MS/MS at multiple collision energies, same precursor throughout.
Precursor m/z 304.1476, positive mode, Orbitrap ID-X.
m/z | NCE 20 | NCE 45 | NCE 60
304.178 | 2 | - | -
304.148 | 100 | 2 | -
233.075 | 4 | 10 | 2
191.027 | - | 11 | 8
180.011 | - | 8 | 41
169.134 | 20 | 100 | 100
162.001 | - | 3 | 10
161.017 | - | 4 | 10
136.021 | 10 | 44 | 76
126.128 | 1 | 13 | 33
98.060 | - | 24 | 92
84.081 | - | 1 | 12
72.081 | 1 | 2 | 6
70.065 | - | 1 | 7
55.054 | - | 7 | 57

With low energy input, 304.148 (C16H22N3OS+) is the prominent product ion; with high energy input, 169.134 (C9H17N2O+) is.
{"adduct": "[M+H]+", "formula": "C16H21N3OS", "smiles": "O=C(NCCCCN1CCCC1)c1nc2ccccc2s1"}
